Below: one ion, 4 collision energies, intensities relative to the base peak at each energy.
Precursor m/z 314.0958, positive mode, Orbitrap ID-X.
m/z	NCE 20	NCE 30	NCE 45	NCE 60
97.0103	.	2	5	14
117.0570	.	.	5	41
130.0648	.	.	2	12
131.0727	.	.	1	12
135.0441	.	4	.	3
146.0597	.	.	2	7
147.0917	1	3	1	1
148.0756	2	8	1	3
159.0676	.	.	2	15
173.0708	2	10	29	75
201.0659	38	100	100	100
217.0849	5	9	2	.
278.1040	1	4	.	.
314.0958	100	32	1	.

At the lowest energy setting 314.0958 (C16H16N3O2S+) is the base peak; at the highest, 201.0659 (C11H9N2O2+) is.
adduct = [M+H]+
fragments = 201.0659 C11H9N2O2+; 173.0708 C10H9N2O+; 159.0676 C10H9NO+; 131.0727 C9H9N+; 130.0648 C9H8N+; 117.0570 C8H7N+; 97.0103 C5H5S+
formula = C16H15N3O2S
smiles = O=C(NCc1ccnc(-c2ccco2)c1)NCc1cccs1
